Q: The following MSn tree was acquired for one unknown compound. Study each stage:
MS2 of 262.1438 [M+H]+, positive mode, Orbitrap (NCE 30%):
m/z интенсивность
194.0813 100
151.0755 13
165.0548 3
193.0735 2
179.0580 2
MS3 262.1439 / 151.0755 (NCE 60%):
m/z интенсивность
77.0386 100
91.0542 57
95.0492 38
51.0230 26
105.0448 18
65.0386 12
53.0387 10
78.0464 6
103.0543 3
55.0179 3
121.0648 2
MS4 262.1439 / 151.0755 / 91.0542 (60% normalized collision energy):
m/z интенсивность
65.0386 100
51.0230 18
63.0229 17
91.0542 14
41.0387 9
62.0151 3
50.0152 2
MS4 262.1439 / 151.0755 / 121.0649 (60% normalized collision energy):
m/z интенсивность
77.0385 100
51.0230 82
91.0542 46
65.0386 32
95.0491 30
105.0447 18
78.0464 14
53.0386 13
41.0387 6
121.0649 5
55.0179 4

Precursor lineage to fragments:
C15H20NO3+, minus C6H9NO gives C9H11O2+, minus C2H4O2 gives C7H7+
C15H20NO3+, minus C6H9NO gives C9H11O2+, minus CH2O gives C8H9O+
Suggest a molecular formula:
C15H19NO3
NP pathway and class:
Alkaloids > Pseudoalkaloids > Isoindole alkaloids
So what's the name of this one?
Zinnimidine
Resolved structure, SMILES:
COc1c(C)c(OCC=C(C)C)cc2c1CNC2=O
